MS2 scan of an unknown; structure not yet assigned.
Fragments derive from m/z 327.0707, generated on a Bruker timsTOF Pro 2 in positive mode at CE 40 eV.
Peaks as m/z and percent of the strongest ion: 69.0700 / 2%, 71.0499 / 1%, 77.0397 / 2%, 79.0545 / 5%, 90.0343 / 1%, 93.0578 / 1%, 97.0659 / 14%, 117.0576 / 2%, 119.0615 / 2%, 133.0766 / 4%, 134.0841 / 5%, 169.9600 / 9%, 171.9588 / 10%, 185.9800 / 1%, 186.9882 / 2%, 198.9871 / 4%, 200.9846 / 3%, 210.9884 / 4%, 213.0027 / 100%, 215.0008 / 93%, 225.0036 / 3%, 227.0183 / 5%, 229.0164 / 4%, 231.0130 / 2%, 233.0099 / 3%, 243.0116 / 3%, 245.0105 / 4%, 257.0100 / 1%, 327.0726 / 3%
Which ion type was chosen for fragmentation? [M+H]+. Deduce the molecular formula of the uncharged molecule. C14H19BrN2O2. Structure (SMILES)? C1C(C2CCCO2)OCCN1c1ncc(Br)cc1C.
